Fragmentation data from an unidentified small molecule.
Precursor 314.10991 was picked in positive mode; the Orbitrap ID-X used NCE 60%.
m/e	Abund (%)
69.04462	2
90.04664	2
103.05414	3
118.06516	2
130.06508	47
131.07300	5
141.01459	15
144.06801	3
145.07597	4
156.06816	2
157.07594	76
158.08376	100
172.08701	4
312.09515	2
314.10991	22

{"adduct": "[M+H]+", "neutral_mass": "313.1027", "precursor_ion": "C17H14F2N3O+", "fragments": "158.08376 C10H10N2+, 157.07594 C10H9N2+, 141.01459 C7H3F2O+", "formula": "C17H13F2N3O", "rdbe": "12", "groups": "amide; benzene ring; imidazole; aryl fluoride", "smiles": "O=C(NCc1ccc(-n2ccnc2)cc1)c1ccc(F)c(F)c1", "name": "3,4-DIFLUORO-N-{[4-(1H-IMIDAZOL-1-YL)PHENYL]METHYL}BENZAMIDE"}
